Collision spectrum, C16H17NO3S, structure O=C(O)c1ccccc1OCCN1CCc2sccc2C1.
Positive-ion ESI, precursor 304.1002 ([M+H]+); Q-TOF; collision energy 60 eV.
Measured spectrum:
strong (>30%): 91.055 [C7H7+] 121.029 [C7H5O2+]
medium (5-30%): 77.039 [C6H5+] 79.055 [C6H7+] 93.034 [C6H5O+] 97.011 [C5H5S+] 103.055 [C8H7+] 107.050 [C7H7O+] 119.050 [C8H7O+] 121.065 [C8H9O+] 123.027 [C7H7S+] 131.049 [C9H7O+]
Collision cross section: 166.3
